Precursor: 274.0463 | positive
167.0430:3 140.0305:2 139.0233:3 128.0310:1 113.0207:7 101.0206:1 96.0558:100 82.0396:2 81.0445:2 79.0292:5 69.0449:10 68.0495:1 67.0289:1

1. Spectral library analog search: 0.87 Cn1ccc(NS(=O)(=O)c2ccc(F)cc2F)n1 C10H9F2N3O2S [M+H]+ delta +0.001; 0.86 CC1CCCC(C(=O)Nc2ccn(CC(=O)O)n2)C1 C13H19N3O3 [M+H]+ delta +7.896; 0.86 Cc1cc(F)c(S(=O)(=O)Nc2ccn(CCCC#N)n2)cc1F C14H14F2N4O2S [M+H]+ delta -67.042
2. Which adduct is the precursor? [M+H]+
3. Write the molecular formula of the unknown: C10H9F2N3O2S
4. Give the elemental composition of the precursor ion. C10H10F2N3O2S+
5. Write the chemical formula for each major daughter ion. 113.0207 C6H3F2+, 96.0558 C4H6N3+, 79.0292 C4H3N2+, 69.0449 C3H5N2+
6. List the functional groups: sulfonamide, benzene ring, pyrazole, aryl fluoride
7. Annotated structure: Cn1ccc(NS(=O)(=O)c2ccc(F)c(F)c2)n1
8. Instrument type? Bruker timsTOF Pro 2
9. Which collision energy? 60 eV
10. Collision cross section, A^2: 155.3
